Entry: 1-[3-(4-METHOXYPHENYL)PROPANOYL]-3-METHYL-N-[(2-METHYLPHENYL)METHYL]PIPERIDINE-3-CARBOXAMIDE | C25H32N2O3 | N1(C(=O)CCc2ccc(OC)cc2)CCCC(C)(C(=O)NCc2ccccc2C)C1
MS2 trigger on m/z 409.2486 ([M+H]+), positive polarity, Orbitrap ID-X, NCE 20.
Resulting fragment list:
mz,intensity,formula
98.096,18,C6H12N+
105.070,11,C8H9+
143.118,6,C7H15N2O+
247.180,12,C15H23N2O+
260.164,8,C16H22NO2+
288.160,4,C17H22NO3+
299.176,4,C18H23N2O2+
364.227,7,
391.238,3,C25H31N2O2+
409.248,100,C25H33N2O3+
